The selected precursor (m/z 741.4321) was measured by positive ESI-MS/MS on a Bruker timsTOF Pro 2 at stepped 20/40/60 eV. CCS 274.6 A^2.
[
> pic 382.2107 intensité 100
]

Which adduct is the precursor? [2M+Na]+
What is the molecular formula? C20H29N3O3
